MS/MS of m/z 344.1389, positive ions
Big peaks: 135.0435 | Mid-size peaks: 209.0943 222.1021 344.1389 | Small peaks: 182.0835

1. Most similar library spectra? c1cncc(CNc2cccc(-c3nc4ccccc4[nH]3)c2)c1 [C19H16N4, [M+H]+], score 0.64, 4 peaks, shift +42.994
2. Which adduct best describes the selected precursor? [M+H]+
3. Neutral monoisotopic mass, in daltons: 343.1321
4. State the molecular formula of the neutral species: C21H17N3O2
5. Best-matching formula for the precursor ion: C21H18N3O2+
6. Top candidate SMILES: O1COc2ccc(CNc3cccc(-c4nc5ccccc5[nH]4)c3)cc21
7. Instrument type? Orbitrap ID-X
8. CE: 45% (normalized)
